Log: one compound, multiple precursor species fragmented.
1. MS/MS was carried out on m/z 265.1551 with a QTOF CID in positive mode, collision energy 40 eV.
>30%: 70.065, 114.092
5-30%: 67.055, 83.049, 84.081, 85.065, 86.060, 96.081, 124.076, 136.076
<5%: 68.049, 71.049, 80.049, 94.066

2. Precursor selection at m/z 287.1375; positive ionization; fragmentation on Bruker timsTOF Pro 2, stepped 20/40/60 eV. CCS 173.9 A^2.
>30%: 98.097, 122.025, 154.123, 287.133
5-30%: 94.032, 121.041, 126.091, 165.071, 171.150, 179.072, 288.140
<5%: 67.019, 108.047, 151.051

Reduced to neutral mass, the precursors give 264.1478 from 265.1551 as [M+H]+; 264.1483 from 287.1375 as [M+Na]+.
Formula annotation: C14H20N2O3. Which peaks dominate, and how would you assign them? from the [M+H]+ precursor, 124.076 C7H10NO+, 114.092 C6H12NO+, 96.081 C6H10N+, 85.065 C5H9O+, 70.065 C4H8N+. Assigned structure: COc1cccc(NC(=O)CNCC2CCCO2)c1.
